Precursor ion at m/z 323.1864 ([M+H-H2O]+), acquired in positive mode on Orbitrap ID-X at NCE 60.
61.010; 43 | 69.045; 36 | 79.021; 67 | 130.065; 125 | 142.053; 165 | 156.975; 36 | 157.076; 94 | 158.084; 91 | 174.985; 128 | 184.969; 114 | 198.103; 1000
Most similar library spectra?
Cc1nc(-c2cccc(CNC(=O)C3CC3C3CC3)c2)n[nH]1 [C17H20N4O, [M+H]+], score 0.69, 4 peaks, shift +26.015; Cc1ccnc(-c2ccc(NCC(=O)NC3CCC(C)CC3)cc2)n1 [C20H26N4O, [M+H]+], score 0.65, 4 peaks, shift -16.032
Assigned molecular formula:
C19H24N4O2
Best-matching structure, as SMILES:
CC(=O)NC1(C(=O)Nc2cc(C)n(-c3ccccc3)n2)CCCCC1
